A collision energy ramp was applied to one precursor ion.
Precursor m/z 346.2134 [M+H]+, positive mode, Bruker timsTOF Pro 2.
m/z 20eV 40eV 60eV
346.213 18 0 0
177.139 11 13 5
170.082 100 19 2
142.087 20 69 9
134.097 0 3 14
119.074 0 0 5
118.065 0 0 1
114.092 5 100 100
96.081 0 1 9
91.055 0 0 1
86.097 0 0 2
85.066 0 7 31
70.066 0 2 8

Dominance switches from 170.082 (C8H12NO3+) to 114.092 (C6H12NO+) across the collision energy range.
Fragments: 177.139 C11H17N2+; 170.082 C8H12NO3+; 142.087 C7H12NO2+; 134.097 C9H12N+; 114.092 C6H12NO+; 85.066 C5H9O+
Formula: C19H27N3O3
Smiles: Cc1cccc(N2CCN(C(=O)CN3CCCCC(O)C3=O)CC2)c1
